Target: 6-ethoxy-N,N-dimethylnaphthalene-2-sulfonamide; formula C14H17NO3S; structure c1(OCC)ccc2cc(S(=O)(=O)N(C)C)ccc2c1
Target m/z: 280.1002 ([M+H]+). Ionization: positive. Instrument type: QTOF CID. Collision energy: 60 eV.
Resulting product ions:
143.0498 23
142.0421 10
131.0499 18
115.0547 100
114.0470 11
103.0548 7
89.0394 10
CCS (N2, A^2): 163.1
